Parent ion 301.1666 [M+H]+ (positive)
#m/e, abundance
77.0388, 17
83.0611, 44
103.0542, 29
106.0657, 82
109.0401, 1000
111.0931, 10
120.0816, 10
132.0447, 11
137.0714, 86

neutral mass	300.1586
formula	C16H20N4O2
fragments	137.0714 C7H9N2O+; 109.0401 C5H5N2O+; 106.0657 C7H8N+; 83.0611 C4H7N2+
groups	amide; benzene ring; pyrazole
smiles	CCn1nc(C)cc1C(=O)Nc1ccc(CCC(N)=O)cc1
name	N-[4-(2-carbamoylethyl)phenyl]-1-ethyl-3-methyl-1H-pyrazole-5-carboxamide
instrument	Bruker timsTOF Pro 2
collision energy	60 eV
ccs	164.1
